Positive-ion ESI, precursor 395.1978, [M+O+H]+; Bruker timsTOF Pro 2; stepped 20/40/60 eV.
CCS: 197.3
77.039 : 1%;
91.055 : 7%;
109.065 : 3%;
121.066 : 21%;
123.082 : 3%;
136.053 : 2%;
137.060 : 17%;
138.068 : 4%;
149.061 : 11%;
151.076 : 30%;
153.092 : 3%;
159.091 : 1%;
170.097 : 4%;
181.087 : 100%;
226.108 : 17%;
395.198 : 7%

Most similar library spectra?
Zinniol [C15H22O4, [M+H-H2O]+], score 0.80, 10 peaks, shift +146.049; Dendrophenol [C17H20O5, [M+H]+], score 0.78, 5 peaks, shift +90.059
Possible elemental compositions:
C20H27FN2O4 (+0.3 ppm), C21H31O4P (-1.0 ppm), C17H28F2N2O5 (-2.7 ppm), C23H26N2O3 (+3.3 ppm); 61 CHNOPSFCl formulas within 10 ppm
Elemental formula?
C23H26N2O3
Looking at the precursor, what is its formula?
C23H27N2O4+
Which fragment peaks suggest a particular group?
91.055 = benzyl/tropylium
What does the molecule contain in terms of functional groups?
methoxy; tertiary amine; benzene ring; indole
Top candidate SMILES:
COCOc1ccc(OC)cc1CN1CC=C(c2c[nH]c3ccccc23)CC1
